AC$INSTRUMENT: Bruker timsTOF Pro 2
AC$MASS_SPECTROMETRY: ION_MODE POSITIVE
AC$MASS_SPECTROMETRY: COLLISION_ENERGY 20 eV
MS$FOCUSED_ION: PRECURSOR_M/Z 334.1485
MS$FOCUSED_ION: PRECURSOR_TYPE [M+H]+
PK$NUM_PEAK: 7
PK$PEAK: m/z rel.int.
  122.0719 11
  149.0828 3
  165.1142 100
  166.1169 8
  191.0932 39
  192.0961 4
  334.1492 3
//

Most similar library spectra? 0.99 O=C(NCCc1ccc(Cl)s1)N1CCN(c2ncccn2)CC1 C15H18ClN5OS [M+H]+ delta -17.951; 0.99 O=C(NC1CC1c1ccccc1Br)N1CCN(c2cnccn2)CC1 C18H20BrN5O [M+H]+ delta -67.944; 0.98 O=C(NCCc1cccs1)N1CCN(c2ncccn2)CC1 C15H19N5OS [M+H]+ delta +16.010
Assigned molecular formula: C16H17F2N5O
Peak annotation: 191.0932 C9H11N4O+
Known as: N-[(2,5-difluorophenyl)methyl]-4-(pyrimidin-2-yl)piperazine-1-carboxamide
Identify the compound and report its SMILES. O=C(NCc1cc(F)ccc1F)N1CCN(c2ncccn2)CC1
